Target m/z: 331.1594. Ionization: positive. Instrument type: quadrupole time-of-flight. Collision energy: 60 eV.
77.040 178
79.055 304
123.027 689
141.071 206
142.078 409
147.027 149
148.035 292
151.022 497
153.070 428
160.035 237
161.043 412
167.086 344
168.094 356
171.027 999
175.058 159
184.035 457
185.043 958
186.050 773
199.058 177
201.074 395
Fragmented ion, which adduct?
[M+H]+
State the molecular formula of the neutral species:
C17H22N4OS
Diagnostic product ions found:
77.040 = phenyl
Present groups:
amide, thioether, benzene ring
Report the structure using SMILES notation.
c1nc(CNC(=O)c2cc(C)ccc2SC2CCCC2)n(C)n1
So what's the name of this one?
2-(cyclopentylsulfanyl)-5-methyl-N-[(1-methyl-1H-1,2,4-triazol-5-yl)methyl]benzamide
